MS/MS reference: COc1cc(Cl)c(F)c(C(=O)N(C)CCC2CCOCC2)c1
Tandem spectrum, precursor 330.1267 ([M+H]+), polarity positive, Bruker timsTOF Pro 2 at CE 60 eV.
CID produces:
Product m/z	RelativeIntensity	label
75.0232	0.25
95.0298	1.00	C6H4F+
96.0372	0.73	C6H5F+
111.0008	0.26
131.0069	0.43	C6H5ClF+
143.9778	0.95	C6H2ClFO+
159.0018	0.67	C7H5ClFO+
186.9961	0.83	C8H5ClFO2+
CCS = 197.7
